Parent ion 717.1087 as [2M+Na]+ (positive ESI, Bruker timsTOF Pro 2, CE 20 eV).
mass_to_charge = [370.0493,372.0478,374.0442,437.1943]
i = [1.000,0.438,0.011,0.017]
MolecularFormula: C14H18ClNO5S. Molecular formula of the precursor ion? C28H36Cl2N2NaO10S2+.
